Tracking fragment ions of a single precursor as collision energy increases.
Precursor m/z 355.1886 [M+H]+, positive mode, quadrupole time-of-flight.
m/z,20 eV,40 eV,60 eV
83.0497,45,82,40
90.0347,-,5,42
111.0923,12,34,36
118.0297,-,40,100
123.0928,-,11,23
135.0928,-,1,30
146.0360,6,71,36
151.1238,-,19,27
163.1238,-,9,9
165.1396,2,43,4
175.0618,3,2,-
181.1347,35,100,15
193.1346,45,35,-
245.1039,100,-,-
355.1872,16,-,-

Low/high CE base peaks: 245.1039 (C12H13N4O2+) / 118.0297 (C7H4NO+).
Fragments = 245.1039 C12H13N4O2+, 193.1346 C11H17N2O+, 181.1347 C10H17N2O+, 165.1396 C10H17N2+, 151.1238 C9H15N2+, 146.0360 C7H4N3O+, 135.0928 C8H11N2+, 123.0928 C7H11N2+
Formula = C18H22N6O2
Smiles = Cc1nn(C)c(C)c1C1OCCC1CNC(=O)c1ccc2[nH]nnc2c1
